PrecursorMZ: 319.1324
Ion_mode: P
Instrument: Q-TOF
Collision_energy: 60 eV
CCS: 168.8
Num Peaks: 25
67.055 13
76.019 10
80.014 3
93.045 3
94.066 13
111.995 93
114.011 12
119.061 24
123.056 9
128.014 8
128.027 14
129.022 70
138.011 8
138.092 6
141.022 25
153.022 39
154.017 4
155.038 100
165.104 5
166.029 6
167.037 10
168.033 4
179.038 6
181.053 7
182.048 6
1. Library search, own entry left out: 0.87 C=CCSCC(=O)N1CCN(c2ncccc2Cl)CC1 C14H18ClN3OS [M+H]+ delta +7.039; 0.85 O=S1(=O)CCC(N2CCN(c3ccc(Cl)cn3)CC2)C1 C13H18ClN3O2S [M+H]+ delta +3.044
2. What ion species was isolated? [M+H]+
3. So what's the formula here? C16H19ClN4O
4. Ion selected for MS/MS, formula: C16H20ClN4O+
5. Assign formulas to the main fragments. 155.038 C7H8ClN2+, 129.022 C5H6ClN2+, 111.995 C5H3ClN+
6. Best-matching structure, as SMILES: N#CC1(C(=O)N2CCN(c3ccc(Cl)cn3)CC2)CCCC1
7. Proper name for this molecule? 1-[4-(5-chloropyridin-2-yl)piperazine-1-carbonyl]cyclopentane-1-carbonitrile
